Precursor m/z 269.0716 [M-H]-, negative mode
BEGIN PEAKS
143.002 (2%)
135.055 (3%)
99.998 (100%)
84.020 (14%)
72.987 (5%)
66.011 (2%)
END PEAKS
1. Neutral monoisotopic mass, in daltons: 270.0787
2. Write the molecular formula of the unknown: C10H14N4O3S
3. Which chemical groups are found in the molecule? ester, methoxy, urea
4. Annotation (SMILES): C(=O)(Nc1nncs1)NC1(CC(=O)OC)CCC1
5. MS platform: Bruker timsTOF Pro 2
6. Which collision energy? 40 eV
7. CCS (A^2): 224.0
